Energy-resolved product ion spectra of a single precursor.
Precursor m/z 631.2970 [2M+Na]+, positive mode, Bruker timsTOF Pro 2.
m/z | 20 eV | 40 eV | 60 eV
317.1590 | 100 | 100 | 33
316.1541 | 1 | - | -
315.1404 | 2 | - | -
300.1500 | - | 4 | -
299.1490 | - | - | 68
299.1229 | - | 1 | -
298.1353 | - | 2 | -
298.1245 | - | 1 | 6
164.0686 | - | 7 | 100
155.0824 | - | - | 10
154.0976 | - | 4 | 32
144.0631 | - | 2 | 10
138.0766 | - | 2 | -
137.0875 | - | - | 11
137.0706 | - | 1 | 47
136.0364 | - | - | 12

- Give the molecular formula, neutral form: C15H20N4O3
- Structure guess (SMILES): Cc1ocnc1C(=O)NCC1CCCOC1c1cnn(C)c1
- Identify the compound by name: 5-methyl-N-{[(2R,3S)-2-(1-methyl-1H-pyrazol-4-yl)oxan-3-yl]methyl}-1,3-oxazole-4-carboxamide
